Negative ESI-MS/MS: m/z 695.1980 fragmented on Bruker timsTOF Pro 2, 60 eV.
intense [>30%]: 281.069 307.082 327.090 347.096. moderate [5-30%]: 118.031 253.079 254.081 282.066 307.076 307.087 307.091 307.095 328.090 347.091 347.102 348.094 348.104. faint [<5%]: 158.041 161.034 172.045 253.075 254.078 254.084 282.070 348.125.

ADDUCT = [2M-H]-
FORMULA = C16H14F2N4O3
FRAGMENTS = 347.096 C16H13F2N4O3-, 327.090 C16H12FN4O3-
SMILES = Cn1nc(-c2ccco2)cc1NC(=O)c1ccc(OCC(F)F)nc1
NAME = 6-(2,2-difluoroethoxy)-N-[3-(furan-2-yl)-1-methyl-1H-pyrazol-5-yl]pyridine-3-carboxamide
